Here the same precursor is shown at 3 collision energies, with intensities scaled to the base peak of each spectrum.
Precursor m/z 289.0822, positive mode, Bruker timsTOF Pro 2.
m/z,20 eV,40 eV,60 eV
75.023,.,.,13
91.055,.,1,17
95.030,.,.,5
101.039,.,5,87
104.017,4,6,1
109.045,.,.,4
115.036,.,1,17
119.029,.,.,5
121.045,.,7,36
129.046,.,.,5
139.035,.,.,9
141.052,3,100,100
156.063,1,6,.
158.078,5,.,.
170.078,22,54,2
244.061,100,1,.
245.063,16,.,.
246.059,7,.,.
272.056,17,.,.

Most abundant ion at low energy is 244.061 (C11H12F2NOS+); at high energy it is 141.052 (C8H7F2+).
ADDUCT	[M+H]+
FRAGMENTS	272.056 C12H12F2NO2S+, 244.061 C11H12F2NOS+, 170.078 C9H10F2N+, 141.052 C8H7F2+, 121.045 C8H6F+, 115.036 C6H5F2+, 101.039 C8H5+, 91.055 C7H7+
FORMULA	C12H14F2N2O2S
SMILES	NC(=O)CSCC(=O)NCCc1cccc(F)c1F
